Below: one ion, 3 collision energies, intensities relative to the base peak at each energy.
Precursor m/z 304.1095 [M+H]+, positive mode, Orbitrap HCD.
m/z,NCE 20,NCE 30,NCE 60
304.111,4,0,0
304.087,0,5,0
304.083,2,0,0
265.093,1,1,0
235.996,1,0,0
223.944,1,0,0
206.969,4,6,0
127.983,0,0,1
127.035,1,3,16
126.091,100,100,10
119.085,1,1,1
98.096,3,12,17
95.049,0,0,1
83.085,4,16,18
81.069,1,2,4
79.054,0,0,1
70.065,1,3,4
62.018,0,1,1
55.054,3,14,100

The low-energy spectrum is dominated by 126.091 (C7H12NO+), the high-energy spectrum by 55.054 (C4H7+).
FORMULA: C17H18ClNO2
SMILES: c12ccccc1c(Cl)c(OC(=O)N1CCCCCC1)cc2
